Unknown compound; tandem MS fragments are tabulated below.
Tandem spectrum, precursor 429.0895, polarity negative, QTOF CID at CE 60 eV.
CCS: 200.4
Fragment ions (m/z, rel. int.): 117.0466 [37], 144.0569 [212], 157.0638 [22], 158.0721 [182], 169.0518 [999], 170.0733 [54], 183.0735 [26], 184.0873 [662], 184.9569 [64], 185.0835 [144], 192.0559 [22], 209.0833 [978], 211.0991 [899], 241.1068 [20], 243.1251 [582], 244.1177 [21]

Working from [M-H]-: M = 429.0895 + 1.0073 = 430.0968 Da.
302 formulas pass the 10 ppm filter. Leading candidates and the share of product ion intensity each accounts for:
C15H17F3N8S2 -0.4 ppm, 100%
C14H20Cl2N10S -0.6 ppm, 100%
C15H18N4O11 -1.0 ppm, 100%
C17H20F6N2S2 -1.0 ppm, 100%
C21H20Cl2N4O2 +1.0 ppm, 100%
Explained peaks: C21H20Cl2N4O2 ties C15H18N4O11. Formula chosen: C21H20Cl2N4O2 (+1.0 ppm, RDBE 13).
Fragment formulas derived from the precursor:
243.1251 C13H15N4O-, loss of C8H4Cl2O
211.0991 C12H11N4-, loss of C9H8Cl2O2
209.0833 C12H9N4-, loss of C9H10Cl2O2
185.0835 C10H9N4-, loss of C11H10Cl2O2
184.9569 C8H3Cl2O-, loss of C13H16N4O
184.0873 C11H10N3-, loss of C10H9Cl2NO2
169.0518 C9H5N4-, loss of C12H14Cl2O2
158.0721 C9H8N3-, loss of C12H11Cl2NO2
144.0569 C8H6N3-, loss of C13H13Cl2NO2
Structural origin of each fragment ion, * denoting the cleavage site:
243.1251 *N1CC(OC)CC1c1nc(-c2cccnc2)c[nH]1
211.0991 *C1CC(c2nc(-c3cccnc3)c[nH]2)N(*)C1
209.0833 *C1CC(c2nc(-c3cccnc3)c[nH]2)N(*)C1
184.9569 *C(=O)Cc1ccc(Cl)cc1Cl
Verdict: COC1CC(c2nc(-c3cccnc3)c[nH]2)N(C(=O)Cc2ccc(Cl)cc2Cl)C1 (formula C21H20Cl2N4O2).
